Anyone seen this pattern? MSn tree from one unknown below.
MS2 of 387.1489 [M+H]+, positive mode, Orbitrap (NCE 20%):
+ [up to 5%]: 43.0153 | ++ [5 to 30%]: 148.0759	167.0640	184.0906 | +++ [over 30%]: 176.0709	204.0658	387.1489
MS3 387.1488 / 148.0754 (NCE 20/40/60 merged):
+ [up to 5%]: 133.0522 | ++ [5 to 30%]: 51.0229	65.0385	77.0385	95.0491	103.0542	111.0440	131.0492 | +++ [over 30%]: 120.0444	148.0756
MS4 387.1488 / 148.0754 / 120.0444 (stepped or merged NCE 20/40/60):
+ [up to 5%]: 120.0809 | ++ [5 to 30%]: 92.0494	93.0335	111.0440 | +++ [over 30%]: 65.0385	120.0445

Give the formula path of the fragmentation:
C19H23N4O3S+, minus C10H13N3O2S gives C9H10NO+, minus C2H4 gives C7H6NO+
formula	C19H22N4O3S
smiles	CC1Oc2ccccc2N(CC(=O)NC2CCN(c3nccs3)CC2)C1=O
